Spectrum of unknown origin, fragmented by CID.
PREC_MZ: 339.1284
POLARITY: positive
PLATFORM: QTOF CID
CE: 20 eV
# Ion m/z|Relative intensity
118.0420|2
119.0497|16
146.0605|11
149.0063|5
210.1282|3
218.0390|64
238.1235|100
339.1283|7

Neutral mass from [M+H]+: 339.1284 - 1.0073 = 338.1211 Da.
Mass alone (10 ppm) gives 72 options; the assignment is C18H18N4OS, error +2.9 ppm, RDBE 12.
Key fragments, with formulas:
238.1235 C16H16NO+, loss of C2H3N3S
218.0390 C10H8N3OS+, loss of C8H11N
149.0063 C8H5OS+, loss of C10H14N4
146.0605 C9H8NO+, loss of C9H11N3S
119.0497 C8H7O+, loss of C10H12N4S
Cleavage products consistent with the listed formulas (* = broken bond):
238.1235 *Cc1ccc(C(=O)Nc2cccc(CC)c2)cc1
218.0390 *C(=O)c1ccc(CSc2nnc[nH]2)cc1
149.0063 *SCc1ccc(C(*)=O)cc1
146.0605 *C(=O)Nc1cccc(CC)c1
Verdict: N-(3-ethylphenyl)-4-[(4H-1,2,4-triazol-3-ylsulfanyl)methyl]benzamide, formula C18H18N4OS, SMILES CCc1cccc(NC(=O)c2ccc(CSc3nnc[nH]3)cc2)c1.
